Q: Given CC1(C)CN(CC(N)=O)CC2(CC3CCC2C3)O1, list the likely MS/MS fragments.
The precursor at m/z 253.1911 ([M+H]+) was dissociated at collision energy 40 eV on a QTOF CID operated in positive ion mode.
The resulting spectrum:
mz=77.0387 int=187
mz=79.0543 int=1000
mz=81.0701 int=113
mz=84.0811 int=777
mz=91.0549 int=160
mz=95.0860 int=100
mz=105.0704 int=116
mz=106.0656 int=234
mz=107.0861 int=334
mz=108.0811 int=280
mz=129.1032 int=172
mz=136.1127 int=395
mz=148.1130 int=539
mz=151.0875 int=389
mz=162.1284 int=376
mz=177.1516 int=251
mz=180.1381 int=199
mz=190.1594 int=170
mz=207.1494 int=413
mz=235.1804 int=115
